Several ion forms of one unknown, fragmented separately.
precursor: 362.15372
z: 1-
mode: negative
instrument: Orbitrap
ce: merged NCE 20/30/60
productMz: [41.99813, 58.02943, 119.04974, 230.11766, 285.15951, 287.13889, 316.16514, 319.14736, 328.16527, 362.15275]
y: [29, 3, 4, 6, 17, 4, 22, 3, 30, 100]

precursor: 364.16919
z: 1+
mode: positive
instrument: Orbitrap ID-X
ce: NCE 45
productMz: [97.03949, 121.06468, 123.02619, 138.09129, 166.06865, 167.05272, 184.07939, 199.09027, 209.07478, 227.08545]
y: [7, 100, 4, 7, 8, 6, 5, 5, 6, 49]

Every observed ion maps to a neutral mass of 363.1610 from 362.15372 as [M-H]-; 363.1619 from 364.16919 as [M+H]+.
Composition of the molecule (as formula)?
C18H25N3O3S
Product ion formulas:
from the [M+H]+ precursor, 209.07478 C10H13N2OS+, 166.06865 C9H12NS+, 138.09129 C8H12NO+, 121.06468 C8H9O+, 97.03949 C4H5N2O+
Deduced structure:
O=C(CCCCC1SCC2NC(=O)NC21)NCCc1ccc(O)cc1
Record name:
Biotinyl tyramide
